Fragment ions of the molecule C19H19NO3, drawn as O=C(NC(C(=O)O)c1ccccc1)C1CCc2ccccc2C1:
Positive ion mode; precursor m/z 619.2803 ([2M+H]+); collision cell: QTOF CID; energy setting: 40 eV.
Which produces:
(152.070, 1.000)(C8H10NO2+)  (131.084, 0.465)(C10H11+)  (310.141, 0.336)  (106.065, 0.221)(C7H8N+)  (91.055, 0.075)(C7H7+)  (135.045, 0.062)(C8H7O2+)
CCS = 245.9
